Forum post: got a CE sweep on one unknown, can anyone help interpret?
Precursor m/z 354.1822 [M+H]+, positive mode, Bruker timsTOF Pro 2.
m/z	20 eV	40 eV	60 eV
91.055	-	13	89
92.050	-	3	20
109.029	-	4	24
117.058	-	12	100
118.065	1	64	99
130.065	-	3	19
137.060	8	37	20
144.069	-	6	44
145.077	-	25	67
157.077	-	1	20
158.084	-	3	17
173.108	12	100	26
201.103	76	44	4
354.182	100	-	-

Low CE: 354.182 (C20H24N3O3+) most intense. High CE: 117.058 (C8H7N+) most intense.
Question: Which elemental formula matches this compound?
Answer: C20H23N3O3
Question: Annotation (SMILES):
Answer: CC(C)c1ccoc1C(=O)NC1CC(=O)N(C2CC2)C1c1cccnc1
